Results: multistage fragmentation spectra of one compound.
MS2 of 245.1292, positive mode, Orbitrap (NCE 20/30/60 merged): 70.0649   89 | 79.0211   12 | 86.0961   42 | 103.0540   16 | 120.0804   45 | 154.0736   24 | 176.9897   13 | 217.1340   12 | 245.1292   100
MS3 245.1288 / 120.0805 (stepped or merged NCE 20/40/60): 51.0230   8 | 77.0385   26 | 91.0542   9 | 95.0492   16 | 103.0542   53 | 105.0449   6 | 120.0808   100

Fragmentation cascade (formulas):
C14H17N2O2+, minus C6H7NO2 gives C8H10N+
Q: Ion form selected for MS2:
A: [M+H]+
Q: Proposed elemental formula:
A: C14H16N2O2
Q: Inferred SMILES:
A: c1ccccc1CC1NC(=O)C2CCCN2C1=O
